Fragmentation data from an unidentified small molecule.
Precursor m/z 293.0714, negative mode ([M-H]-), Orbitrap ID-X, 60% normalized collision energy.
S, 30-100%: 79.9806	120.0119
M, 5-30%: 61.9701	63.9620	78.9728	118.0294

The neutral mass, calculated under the [M-H]- assumption, is 293.0714 + 1.0073 = 294.0787 Da.
Exam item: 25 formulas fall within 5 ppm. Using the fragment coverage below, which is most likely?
C12H14N4O3S +0.1 ppm, 100%
C9H15FN4O4S -3.8 ppm, 100%
C7H14F4N4O2S +4.5 ppm, 95%
Result: C12H14N4O3S (+0.1 ppm, RDBE 8). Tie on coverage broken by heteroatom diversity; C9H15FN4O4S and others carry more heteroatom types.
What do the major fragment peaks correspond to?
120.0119 C3H6NO2S-, loss of C9H7N3O
79.9806 H2NO2S-, loss of C12H11N3O
78.9728 HNO2S-, loss of C12H12N3O
63.9620 O2S-, loss of C12H13N4O
61.9701 NOS-, loss of C12H13N3O2
Spectrum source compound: O=S(=O)(NCc1cn(-c2ccc(O)cc2)nn1)C1CC1, C12H14N4O3S.
